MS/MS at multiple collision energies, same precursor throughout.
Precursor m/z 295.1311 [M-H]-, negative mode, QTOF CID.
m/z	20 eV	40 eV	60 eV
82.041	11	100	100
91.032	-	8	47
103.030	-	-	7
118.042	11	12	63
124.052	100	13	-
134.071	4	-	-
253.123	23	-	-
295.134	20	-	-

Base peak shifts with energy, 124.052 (C5H6N3O-) first, then 82.041 (C3H4N3-) at the top of the ramp.
- Interpreted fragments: 253.123 C13H13N6-; 124.052 C5H6N3O-; 118.042 C6H4N3-; 91.032 C5H3N2-; 82.041 C3H4N3-
- Which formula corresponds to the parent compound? C15H16N6O
- Annotation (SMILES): c1cc(NC(C)=O)nn1C1CCN(c2cccc(C#N)n2)C1
